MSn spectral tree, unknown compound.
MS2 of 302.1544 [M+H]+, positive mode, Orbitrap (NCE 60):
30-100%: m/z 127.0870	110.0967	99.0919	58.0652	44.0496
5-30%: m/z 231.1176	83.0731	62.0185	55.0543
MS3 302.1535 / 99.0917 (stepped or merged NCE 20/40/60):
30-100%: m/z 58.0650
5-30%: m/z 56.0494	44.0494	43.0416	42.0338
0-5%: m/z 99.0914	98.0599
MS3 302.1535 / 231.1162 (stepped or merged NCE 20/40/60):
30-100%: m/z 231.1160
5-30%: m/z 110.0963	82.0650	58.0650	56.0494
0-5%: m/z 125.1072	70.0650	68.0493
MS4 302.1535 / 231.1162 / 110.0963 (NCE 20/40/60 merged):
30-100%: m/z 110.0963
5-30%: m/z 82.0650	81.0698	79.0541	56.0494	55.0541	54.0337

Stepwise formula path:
C13H24N3O3S+, minus C8H13NO3S gives C5H11N2+
C13H24N3O3S+, minus C3H5NO gives C10H19N2O2S+, minus C3H7NO2S gives C7H12N+
1. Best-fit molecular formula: C13H23N3O3S
2. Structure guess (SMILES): C1(NS(=O)(=O)C2CC2)CCN(C2CCN(C)C2=O)CC1
3. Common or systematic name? N-[1-(1-methyl-2-oxopyrrolidin-3-yl)piperidin-4-yl]cyclopropanesulfonamide
